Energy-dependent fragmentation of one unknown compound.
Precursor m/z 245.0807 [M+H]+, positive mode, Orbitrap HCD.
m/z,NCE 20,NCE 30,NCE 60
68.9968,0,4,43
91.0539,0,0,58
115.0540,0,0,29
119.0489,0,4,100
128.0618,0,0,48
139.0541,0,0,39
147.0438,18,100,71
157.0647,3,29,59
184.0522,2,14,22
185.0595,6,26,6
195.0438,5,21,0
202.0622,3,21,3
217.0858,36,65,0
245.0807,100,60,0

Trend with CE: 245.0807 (C14H13O4+) dominant early, 119.0489 (C8H7O+) dominant late.
1. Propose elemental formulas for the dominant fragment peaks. 217.0858 C13H13O3+, 202.0622 C12H10O3+, 195.0438 C13H7O2+, 185.0595 C12H9O2+, 184.0522 C12H8O2+, 119.0489 C8H7O+, 91.0539 C7H7+
2. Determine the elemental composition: C14H12O4
3. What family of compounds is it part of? Kavalactones
4. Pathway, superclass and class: Shikimates and Phenylpropanoids; Styrylpyrones
5. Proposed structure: COc1cc(C=Cc2ccc(O)cc2)oc(=O)c1
6. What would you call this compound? 6-[2-(4-Hydroxyphenyl)ethenyl]-4-methoxypyran-2-one
